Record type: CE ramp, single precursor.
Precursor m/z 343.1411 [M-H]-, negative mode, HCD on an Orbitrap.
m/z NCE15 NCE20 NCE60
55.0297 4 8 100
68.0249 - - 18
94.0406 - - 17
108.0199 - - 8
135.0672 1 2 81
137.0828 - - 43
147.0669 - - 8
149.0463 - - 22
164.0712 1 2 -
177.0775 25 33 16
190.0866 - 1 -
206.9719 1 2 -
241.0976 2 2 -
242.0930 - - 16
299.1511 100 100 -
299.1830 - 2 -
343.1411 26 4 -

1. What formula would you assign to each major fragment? 299.1511 C16H19N4O2-; 242.0930 C13H12N3O2-; 177.0775 C8H9N4O-; 149.0463 C6H5N4O-; 137.0828 C6H9N4-; 135.0672 C6H7N4-; 94.0406 C4H4N3-; 68.0249 C2H2N3-
2. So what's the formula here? C17H20N4O4
3. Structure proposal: COc1cc(C)c(C(=O)N2CCCC2c2nncn2C)cc1C(=O)O
